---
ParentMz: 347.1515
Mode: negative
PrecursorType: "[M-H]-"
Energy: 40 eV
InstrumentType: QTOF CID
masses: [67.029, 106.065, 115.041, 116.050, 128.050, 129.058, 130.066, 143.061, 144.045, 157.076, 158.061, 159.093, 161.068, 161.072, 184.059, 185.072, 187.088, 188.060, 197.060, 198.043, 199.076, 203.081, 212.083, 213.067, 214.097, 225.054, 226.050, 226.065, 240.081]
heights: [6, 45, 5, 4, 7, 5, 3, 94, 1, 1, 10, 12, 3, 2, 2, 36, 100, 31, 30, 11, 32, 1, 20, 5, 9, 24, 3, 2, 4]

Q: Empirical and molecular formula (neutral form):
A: C20H20N4O2
Q: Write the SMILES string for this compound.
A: Cc1ccc(NC(=O)CN(C)C(=O)c2cccc(-n3cccn3)c2)cc1
